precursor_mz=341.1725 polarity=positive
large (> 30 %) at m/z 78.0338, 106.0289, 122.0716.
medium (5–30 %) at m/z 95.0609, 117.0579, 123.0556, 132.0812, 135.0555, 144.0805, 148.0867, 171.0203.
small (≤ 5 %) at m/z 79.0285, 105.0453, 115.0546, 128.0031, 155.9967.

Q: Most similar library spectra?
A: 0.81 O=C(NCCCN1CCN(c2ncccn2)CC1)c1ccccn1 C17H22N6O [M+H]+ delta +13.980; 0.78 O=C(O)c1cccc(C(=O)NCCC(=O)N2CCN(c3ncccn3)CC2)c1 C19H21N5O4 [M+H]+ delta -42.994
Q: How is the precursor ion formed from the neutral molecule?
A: [M+H]+
Q: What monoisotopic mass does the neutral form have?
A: 340.1648
Q: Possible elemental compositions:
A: C14H29FN2O2S2 (-0.7 ppm), C17H20N6O2 (+1.3 ppm), C15H30FO3PS (+4.4 ppm), C10H25FN8S2 (+7.2 ppm); 48 CHNOPSFCl formulas within 10 ppm
Q: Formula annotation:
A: C17H20N6O2
Q: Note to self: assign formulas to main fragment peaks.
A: 122.0716 C6H8N3+; 106.0289 C6H4NO+; 78.0338 C5H4N+
Q: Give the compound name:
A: N-{3-oxo-3-[4-(pyrimidin-2-yl)piperazin-1-yl]propyl}pyridine-2-carboxamide
Q: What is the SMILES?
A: n1cccnc1N1CCN(C(=O)CCNC(=O)c2ccccn2)CC1
Q: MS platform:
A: Bruker timsTOF Pro 2
Q: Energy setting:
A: 60 eV
Q: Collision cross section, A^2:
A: 185.1
